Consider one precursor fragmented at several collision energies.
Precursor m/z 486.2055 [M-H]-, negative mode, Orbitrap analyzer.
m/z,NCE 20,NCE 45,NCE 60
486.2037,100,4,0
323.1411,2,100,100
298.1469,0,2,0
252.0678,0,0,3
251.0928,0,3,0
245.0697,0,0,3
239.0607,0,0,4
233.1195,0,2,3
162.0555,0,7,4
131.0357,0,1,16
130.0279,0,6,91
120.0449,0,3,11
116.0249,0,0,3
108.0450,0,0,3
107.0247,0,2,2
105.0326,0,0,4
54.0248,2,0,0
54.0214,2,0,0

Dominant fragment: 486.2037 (C26H25FN7O2-) at low energy, 323.1411 (C17H16FN6-) at high energy.
formula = C26H26FN7O2
name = Avitinib
smiles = C=CC(=O)Nc1cccc(Oc2nc(Nc3ccc(N4CCN(C)CC4)c(F)c3)nc3[nH]ccc23)c1
